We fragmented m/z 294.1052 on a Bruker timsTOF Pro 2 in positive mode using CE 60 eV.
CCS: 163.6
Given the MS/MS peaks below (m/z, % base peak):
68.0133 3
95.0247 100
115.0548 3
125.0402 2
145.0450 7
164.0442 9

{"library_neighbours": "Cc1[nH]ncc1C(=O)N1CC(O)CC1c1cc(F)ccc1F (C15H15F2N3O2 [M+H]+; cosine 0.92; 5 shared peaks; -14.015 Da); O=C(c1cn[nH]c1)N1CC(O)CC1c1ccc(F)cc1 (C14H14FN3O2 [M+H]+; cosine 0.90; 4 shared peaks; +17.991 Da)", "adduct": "[M+H]+", "candidate_formulas": "C14H13F2N3O2 (+1.2 ppm), C8H19Cl2F2N5 (-2.2 ppm), C8H15F4N3O4 (-6.6 ppm); 34 CHNOPSFCl formulas within 10 ppm", "formula": "C14H13F2N3O2", "groups": "amide; alcohol; benzene ring; pyrrolidine; pyrazole; aryl fluoride", "smiles": "O=C(c1cn[nH]c1)N1CC(O)CC1c1ccc(F)c(F)c1"}
